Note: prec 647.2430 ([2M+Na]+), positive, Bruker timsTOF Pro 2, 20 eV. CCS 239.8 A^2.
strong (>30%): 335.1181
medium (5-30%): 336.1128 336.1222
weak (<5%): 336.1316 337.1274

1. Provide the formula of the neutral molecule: C18H17FN2O2
